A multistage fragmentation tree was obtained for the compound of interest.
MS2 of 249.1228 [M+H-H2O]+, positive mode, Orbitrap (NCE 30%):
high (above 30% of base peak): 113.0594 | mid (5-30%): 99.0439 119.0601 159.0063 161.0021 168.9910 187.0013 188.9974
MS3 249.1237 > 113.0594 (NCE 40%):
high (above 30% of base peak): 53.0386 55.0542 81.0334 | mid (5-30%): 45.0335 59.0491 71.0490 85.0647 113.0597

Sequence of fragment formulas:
C13H17N2O3+ -(C7H8N2O)-> C6H9O2+
Composition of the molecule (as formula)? C13H18N2O4
2D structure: COCC(C)(CC(=O)O)NC(=O)c1cccc(C)n1
